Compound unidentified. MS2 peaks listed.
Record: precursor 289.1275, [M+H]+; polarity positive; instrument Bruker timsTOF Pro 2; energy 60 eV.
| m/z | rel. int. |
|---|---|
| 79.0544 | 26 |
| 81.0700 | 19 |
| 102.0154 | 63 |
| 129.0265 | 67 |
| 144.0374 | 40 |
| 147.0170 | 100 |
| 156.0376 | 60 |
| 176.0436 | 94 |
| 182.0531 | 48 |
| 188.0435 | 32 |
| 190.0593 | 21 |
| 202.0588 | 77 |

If [M+H]+ is correct, the neutral compound is 289.1275 - 1.0073 = 288.1202 Da.
29 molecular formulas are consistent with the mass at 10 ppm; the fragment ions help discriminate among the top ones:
C7H21FN6OS2 0.0 ppm, 83%
C12H15F3N4O +1.5 ppm, 100%
C10H20N6S2 +3.9 ppm, 78%
C15H14F2N4 +5.5 ppm, 85%
C9H16N6O5 +7.0 ppm, 74%
No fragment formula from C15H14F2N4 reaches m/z 147.0170, yet C12H15F3N4O explains it as C5H2F3N2+.
Top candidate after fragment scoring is C12H15F3N4O at +1.5 ppm with RDBE 6.
The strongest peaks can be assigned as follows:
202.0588 C8H7F3N3+, loss of C4H9NO
190.0593 C7H7F3N3+, loss of C5H9NO
188.0435 C7H5F3N3+, loss of C5H11NO
176.0436 C6H5F3N3+, loss of C6H11NO
147.0170 C5H2F3N2+, loss of C7H14N2O
129.0265 C5H3F2N2+, loss of C7H13FN2O
79.0544 C6H7+, loss of C6H9F3N4O
Matched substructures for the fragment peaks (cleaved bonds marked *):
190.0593 *C(C)N(*)c1nccc(C(F)(F)F)n1
188.0435 *C(C)N(*)c1nccc(C(F)(F)F)n1
176.0436 *CN(*)c1nccc(C(F)(F)F)n1
147.0170 *c1nccc(C(F)(F)F)n1
Match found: C12H15F3N4O / CC1CCC(C(N)=O)CN1c1nccc(C(F)(F)F)n1
